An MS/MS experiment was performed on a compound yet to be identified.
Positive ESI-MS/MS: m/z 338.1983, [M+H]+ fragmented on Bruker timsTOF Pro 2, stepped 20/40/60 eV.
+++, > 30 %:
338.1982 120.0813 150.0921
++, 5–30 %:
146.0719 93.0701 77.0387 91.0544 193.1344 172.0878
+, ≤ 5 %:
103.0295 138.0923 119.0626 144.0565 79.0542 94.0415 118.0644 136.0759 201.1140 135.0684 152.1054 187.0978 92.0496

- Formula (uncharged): C19H23N5O
- Output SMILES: COc1c(C)cnc(CN2CCN(c3cc(C#N)ccn3)CC2)c1C
